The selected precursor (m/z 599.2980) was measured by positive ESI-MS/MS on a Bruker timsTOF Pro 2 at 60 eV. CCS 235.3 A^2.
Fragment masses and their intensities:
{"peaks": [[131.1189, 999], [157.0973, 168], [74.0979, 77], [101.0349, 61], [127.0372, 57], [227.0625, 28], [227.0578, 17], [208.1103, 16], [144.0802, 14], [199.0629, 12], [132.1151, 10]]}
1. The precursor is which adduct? [2M+H]+
2. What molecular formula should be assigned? C14H19F2N3O2
3. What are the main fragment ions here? 157.0973 C7H13N2O2+; 131.1189 C6H15N2O+; 74.0979 C4H12N+
4. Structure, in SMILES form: N(CC(C)C)C(=O)CNC(=O)NCc1cc(F)ccc1F
